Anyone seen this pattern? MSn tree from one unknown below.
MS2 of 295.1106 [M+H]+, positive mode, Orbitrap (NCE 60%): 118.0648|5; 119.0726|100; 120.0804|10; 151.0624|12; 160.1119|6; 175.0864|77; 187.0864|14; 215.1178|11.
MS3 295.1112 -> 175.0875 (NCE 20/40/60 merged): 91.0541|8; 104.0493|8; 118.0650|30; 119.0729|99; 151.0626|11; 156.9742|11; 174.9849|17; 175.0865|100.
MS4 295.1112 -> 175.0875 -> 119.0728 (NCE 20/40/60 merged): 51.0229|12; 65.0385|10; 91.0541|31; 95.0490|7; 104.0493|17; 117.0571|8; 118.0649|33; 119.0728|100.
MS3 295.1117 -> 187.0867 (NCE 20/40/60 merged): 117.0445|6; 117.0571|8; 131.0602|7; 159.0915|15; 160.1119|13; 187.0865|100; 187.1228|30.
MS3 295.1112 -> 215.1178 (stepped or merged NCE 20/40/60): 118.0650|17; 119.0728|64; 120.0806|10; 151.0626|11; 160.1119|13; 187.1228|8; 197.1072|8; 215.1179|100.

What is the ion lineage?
C14H19N2O3S+ -(C4H8O2S)-> C10H11N2O+ -(C2H2NO)-> C8H9N+
C14H19N2O3S+ -(C3H8O2S)-> C11H11N2O+
C14H19N2O3S+ -(CH4O2S)-> C13H15N2O+
Formula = C14H18N2O3S
Smiles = CS(=O)(=O)C1CCN(C(=O)c2ccnc(C3CC3)c2)C1
